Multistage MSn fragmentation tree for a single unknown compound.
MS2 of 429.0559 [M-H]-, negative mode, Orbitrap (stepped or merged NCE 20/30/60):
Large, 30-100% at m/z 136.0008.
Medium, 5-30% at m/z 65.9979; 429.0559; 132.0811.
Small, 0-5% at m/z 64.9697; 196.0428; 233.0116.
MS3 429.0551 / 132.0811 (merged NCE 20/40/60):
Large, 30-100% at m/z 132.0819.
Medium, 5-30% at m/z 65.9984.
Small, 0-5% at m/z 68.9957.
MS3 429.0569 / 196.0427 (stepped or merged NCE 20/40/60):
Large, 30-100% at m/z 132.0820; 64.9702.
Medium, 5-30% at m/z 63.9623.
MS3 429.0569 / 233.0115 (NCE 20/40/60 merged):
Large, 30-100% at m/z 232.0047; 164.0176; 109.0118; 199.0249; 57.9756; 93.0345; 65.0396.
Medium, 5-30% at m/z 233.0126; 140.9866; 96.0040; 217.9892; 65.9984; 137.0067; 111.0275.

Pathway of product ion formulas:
C18H16F3N2O3S2-, minus C9H6F3NO3S2 gives C9H10N-
C18H16F3N2O3S2-, minus C9H6F3NOS gives C9H10NO2S-
Question: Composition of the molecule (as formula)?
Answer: C18H17F3N2O3S2
Question: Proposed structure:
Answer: Cc1sc(-c2cc(C(F)(F)F)on2)cc1S(=O)(=O)NCC(C)c1ccccc1
